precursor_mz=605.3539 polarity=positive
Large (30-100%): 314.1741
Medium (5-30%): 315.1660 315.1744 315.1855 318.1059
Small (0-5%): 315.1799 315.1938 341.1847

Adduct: [2M+Na]+
Formula: C17H25NO3
Instrument: Bruker timsTOF Pro 2
Collision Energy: 40 eV
Ccs: 244.7
